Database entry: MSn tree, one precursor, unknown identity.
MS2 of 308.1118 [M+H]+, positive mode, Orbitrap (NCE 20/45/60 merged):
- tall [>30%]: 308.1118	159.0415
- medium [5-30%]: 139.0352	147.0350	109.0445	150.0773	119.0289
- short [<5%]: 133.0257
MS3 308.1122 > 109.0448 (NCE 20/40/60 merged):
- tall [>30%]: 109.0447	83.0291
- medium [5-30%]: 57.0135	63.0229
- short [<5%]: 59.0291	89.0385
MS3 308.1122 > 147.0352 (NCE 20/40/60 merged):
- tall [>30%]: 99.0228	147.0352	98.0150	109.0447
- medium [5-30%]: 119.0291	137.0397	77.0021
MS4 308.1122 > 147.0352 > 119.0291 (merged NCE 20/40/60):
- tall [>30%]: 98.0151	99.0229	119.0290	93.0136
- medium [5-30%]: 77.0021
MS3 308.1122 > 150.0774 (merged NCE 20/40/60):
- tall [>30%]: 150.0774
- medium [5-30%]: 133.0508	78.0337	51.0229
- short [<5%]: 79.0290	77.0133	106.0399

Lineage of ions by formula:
C14H13F3N5+ -(C7H7F2N5)-> C7H6F+
C14H13F3N5+ -(C8H5F3)-> C6H8N5+
Formula: C14H12F3N5
Smiles: Cn1ncc2c(NCCc3ccc(F)c(F)c3F)ncnc21
